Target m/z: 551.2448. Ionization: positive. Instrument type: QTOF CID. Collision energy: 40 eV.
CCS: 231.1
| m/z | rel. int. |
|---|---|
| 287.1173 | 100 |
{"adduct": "[2M+Na]+", "formula": "C14H17FN2O2", "rdbe": "7"}
